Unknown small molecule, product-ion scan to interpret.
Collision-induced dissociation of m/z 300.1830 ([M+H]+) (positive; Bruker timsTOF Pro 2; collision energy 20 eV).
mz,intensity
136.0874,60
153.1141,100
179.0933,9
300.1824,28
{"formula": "C16H21N5O", "smiles": "CCc1ccc(NC(=O)NC2CCCn3nc(C)nc32)cc1"}
